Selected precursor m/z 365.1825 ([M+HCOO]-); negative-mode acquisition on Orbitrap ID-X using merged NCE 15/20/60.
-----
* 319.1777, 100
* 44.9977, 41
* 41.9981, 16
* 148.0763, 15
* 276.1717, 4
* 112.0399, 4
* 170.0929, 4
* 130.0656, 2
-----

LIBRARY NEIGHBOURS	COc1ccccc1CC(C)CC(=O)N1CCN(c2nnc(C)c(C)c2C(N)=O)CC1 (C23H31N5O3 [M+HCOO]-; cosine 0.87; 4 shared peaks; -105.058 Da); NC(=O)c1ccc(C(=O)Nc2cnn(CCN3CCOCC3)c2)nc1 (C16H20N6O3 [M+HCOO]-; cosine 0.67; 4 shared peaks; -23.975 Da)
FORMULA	C16H24N4O3
GROUPS	amide, secondary amine, benzene ring
SMILES	CC(NC(=O)CNC(C)(C(N)=O)c1ccccc1)C(=O)N(C)C
